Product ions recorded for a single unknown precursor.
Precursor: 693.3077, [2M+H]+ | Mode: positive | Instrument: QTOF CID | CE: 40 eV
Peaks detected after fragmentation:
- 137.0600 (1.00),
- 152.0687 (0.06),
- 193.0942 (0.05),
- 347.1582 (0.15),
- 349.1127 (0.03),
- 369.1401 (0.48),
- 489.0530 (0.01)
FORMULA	C16H21F3N2O3
GROUPS	amide, piperidine, furan, trifluoromethyl
SMILES	CCCc1occc1C(=O)N1CC(NC(C)=O)CCC1C(F)(F)F
